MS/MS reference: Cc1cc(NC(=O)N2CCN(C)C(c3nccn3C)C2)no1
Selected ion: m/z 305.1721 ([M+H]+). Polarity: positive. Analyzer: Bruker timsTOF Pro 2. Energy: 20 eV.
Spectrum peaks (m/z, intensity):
Product m/z|Rel. Int.|annotation
83.0609|0.94|C4H7N2+
97.0768|0.08|C5H9N2+
99.0924|0.71|C5H11N2+
125.0352|0.10|C5H5N2O2+
181.1457|1.00|C9H17N4+
207.1247|0.13|C10H15N4O+
223.1200|0.91|C10H15N4O2+
305.1729|0.53|C14H21N6O2+
